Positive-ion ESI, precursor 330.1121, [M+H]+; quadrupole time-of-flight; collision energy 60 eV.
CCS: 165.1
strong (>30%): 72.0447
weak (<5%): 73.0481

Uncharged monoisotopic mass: 329.1045
Candidate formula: C13H19N3O5S
Peak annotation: 72.0447 C3H6NO+
Assign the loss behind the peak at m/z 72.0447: C10H14N2O4S
SMILES: CN(C)C(=O)Oc1cccc(NS(=O)(=O)N2CCOCC2)c1
